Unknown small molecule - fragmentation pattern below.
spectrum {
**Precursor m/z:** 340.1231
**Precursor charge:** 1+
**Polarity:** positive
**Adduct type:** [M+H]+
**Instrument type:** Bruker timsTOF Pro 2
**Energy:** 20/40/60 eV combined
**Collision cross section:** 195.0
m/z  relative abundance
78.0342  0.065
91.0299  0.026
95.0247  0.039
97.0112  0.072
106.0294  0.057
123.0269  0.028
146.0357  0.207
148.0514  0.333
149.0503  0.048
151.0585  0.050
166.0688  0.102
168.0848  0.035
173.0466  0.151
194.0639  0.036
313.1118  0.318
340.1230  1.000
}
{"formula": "C17H17N5OS", "smiles": "O=C(c1ccc(-n2cncn2)nc1)N1CCC(c2ccsc2)CC1"}
